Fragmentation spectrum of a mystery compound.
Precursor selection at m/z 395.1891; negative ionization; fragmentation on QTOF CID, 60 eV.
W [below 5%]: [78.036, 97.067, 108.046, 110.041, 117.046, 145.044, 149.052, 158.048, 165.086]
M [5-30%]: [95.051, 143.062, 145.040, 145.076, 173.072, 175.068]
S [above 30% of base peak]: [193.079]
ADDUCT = [M-H]-
NEUTRAL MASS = 396.1962
PRECURSOR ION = C22H24FN4O2-
FRAGMENTS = 193.079 C10H10FN2O-; 175.068 C10H8FN2-; 173.072 C10H9N2O-; 143.062 C9H7N2-; 95.051 C6H7O-
FORMULA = C22H25FN4O2
RDBE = 12
GROUPS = amide; lactam; tertiary amine; benzene ring; pyridine; piperidine; aryl fluoride
SMILES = O=C(Nc1ccc(F)c(N2CCCC2=O)c1)C1CCCCN1Cc1cccnc1
NAME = N-[4-fluoro-3-(2-oxopyrrolidin-1-yl)phenyl]-1-[(pyridin-3-yl)methyl]piperidine-2-carboxamide
